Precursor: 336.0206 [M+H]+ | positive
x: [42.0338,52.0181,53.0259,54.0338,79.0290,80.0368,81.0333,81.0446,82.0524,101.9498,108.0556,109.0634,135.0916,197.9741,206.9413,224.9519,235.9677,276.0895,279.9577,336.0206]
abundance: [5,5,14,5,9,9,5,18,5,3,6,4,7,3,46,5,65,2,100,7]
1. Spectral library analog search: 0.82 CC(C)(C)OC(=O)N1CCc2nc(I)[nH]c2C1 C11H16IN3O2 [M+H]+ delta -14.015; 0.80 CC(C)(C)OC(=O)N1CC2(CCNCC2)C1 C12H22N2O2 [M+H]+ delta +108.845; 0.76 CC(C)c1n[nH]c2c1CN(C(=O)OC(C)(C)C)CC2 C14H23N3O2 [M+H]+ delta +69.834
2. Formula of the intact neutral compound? C10H14IN3O2
3. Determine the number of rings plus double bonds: 5
4. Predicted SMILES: CC(C)(C)OC(=O)N1Cc2[nH]nc(I)c2C1
5. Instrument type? Orbitrap ID-X, MSn scans merged into one pseudo-MS2
6. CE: merged NCE 20/30/40/60
